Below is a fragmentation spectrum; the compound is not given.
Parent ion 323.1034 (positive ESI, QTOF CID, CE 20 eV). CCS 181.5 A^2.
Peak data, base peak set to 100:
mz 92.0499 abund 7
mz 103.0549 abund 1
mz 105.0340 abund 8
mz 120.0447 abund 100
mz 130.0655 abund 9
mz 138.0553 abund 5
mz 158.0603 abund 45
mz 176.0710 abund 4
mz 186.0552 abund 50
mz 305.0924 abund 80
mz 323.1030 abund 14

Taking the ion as [M+H]+, the neutral mass is 323.1034 - 1.0073 = 322.0961 Da.
Searched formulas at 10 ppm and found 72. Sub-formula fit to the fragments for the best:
C11H14N8O2S +0.3 ppm, 100%
C18H14N2O4 +2.4 ppm, 100%
C13H15ClN6O2 +5.0 ppm, 100%
C12H15N6O3P +5.6 ppm, 100%
Tied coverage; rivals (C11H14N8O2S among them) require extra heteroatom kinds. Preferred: C18H14N2O4, +2.4 ppm, RDBE 13.
Going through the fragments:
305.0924 C18H13N2O3+, loss of water (H2O)
186.0552 C11H8NO2+, loss of C7H7NO2
158.0603 C10H8NO+, loss of C8H7NO3
130.0655 C9H8N+, loss of C9H7NO4
120.0447 C7H6NO+, loss of C11H9NO3
105.0340 C7H5O+, loss of C11H10N2O3; benzoyl
92.0499 C6H6N+, loss of C12H9NO4
Our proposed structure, O=C(Cc1cc(-c2ccccc2)on1)Nc1cccc(C(=O)O)c1, matches the formula C18H14N2O4.
